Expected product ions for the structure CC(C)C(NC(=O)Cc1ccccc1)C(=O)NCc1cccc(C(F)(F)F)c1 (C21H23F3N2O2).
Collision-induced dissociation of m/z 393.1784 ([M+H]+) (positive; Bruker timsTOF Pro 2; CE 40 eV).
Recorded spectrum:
s [30-100%] | 72.082	91.055	190.124	159.042
w [0-5%] | 99.022	242.075	73.091
